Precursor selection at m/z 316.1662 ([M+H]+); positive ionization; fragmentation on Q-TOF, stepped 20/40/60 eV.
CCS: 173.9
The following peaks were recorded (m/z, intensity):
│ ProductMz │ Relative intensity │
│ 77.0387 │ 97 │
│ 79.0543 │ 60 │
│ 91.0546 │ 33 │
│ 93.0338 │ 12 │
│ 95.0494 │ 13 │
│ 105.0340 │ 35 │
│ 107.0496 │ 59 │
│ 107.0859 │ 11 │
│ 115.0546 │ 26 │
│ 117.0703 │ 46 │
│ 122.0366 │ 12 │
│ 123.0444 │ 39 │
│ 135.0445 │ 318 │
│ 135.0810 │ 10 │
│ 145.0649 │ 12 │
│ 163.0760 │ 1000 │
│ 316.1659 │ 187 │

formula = C17H21N3O3
smiles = OC1CC(NCc2cccc3c2OCCCO3)C1n1cccn1
